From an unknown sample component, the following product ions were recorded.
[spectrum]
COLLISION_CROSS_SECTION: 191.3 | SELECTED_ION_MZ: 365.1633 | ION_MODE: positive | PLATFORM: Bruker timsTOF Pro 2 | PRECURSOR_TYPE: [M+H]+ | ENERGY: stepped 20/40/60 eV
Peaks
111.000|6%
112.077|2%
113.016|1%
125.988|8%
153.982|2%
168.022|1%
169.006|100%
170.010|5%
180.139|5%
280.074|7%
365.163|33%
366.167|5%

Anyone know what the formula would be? C19H25ClN2O3
Predicted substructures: amide; methoxy; benzene ring; piperidine; aryl chloride
Chemical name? 4-chloro-2-methoxy-N-[(1S,3R)-3-(piperidine-1-carbonyl)cyclopentyl]benzamide
Proposed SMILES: C(=O)(NC1CCC(C(=O)N2CCCCC2)C1)c1ccc(Cl)cc1OC
